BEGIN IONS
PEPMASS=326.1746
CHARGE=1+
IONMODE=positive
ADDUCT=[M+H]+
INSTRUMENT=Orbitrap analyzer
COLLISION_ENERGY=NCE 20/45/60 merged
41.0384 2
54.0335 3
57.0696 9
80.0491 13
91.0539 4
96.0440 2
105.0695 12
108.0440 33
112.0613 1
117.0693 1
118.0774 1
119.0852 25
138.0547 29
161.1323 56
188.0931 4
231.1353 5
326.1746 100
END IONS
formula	C20H23NO3
smiles	C(c1ccc(C(C)C(=O)Nc2ccc3c(c2)OCO3)cc1)C(C)C
name	N-(1,3-benzodioxol-5-yl)-2-(4-isobutylphenyl)propanamide
